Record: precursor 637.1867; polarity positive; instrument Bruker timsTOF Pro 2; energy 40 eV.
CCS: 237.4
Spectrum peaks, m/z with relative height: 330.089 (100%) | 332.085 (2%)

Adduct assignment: [2M+Na]+. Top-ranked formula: C14H17N3O3S.
